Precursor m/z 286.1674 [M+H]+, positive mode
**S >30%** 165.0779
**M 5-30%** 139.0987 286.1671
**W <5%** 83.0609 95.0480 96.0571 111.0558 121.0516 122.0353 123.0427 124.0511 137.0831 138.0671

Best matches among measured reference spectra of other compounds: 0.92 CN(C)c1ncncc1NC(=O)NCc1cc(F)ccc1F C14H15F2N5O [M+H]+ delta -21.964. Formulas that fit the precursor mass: C13H24N3O2P (-1.7 ppm), C15H19N5O (+4.1 ppm), C15H27NS2 (+5.7 ppm); 14 CHNOPSFCl formulas within 10 ppm. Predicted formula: C15H19N5O. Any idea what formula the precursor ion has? C15H20N5O+. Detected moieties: urea, benzene ring, pyrimidine. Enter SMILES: CC(NC(=O)Nc1cncnc1N(C)C)c1ccccc1. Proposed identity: 3-[4-(dimethylamino)pyrimidin-5-yl]-1-[(1R)-1-phenylethyl]urea. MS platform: Bruker timsTOF Pro 2. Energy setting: stepped 20/40/60 eV.
